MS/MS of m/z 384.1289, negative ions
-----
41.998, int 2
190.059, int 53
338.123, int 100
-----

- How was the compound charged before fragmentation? [M+HCOO]-
- Give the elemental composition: C15H16F3N5O
- Write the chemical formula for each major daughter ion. 338.123 C15H15F3N5O-; 190.059 C7H7F3N3-
- Give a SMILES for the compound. Cc1cc(NC(=O)N2CCn3nc(C(F)(F)F)cc3C2)cc(C)n1
- MS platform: Orbitrap ID-X
- Which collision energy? 20% (normalized)
